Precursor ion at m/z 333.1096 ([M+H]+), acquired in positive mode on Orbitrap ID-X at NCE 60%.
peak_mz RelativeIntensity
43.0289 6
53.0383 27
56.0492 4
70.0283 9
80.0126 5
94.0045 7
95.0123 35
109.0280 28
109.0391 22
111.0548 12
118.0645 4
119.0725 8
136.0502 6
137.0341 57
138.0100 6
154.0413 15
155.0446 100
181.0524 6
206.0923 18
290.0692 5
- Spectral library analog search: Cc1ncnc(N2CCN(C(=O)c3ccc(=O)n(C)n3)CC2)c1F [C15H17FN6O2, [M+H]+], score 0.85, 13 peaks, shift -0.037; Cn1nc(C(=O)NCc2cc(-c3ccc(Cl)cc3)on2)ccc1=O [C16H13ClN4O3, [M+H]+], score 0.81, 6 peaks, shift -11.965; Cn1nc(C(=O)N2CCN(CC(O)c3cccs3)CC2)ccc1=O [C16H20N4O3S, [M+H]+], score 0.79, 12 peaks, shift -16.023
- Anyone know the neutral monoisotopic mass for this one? 332.1040
- Molecular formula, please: C16H17ClN4O2
- MS2 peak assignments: 137.0341 C6H5N2O2+; 109.0391 C5H5N2O+; 53.0383 C4H5+
- RDB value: 10
- Identify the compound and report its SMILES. Cn1nc(C(=O)N2CCN(c3ccccc3Cl)CC2)ccc1=O
